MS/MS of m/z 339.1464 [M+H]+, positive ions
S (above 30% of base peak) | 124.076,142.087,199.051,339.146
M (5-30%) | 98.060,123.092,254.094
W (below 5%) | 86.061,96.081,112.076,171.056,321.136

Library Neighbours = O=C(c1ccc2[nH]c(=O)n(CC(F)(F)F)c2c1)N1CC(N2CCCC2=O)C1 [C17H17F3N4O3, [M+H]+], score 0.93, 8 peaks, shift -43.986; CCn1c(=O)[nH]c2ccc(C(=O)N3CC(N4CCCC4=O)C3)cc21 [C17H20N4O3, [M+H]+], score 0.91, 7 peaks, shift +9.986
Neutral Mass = 338.1379
Formula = C18H18N4O3
Smiles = O=C(c1cccc(Oc2cnccn2)c1)N1CC(N2CCCC2=O)C1
Instrument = Bruker timsTOF Pro 2
Collision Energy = 20 eV
Ccs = 183.3
